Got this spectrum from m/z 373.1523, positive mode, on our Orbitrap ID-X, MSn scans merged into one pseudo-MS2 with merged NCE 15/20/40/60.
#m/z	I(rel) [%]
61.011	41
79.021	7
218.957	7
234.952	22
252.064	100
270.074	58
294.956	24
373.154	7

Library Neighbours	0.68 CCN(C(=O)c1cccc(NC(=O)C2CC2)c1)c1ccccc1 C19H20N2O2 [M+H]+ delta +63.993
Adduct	[M+Na]+
Formula	C21H22N2O3
Class	Benzenoids > Benzene and substituted derivatives > Anilides
Groups	amide; benzene ring; pyridine
Name	Paquinimod
Smiles	CCc1cccc2c1c(O)c(C(=O)N(CC)c1ccccc1)c(=O)n2C
